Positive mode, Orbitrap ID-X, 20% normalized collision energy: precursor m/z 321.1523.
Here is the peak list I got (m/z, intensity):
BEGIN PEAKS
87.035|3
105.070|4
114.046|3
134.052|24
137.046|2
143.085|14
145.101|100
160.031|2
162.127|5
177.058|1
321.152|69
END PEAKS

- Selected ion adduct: [M+H]+
- Formula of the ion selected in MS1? C16H19F2N4O+
- Give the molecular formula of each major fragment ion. 145.101 C11H13+, 143.085 C11H11+, 134.052 C4H6F2N3+
- Empirical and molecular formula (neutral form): C16H18F2N4O
- Which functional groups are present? urea; benzene ring; pyrazole
- Write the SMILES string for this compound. Cc1ccccc1CC1CN(C(=O)Nc2cnn(C(F)F)c2)C1
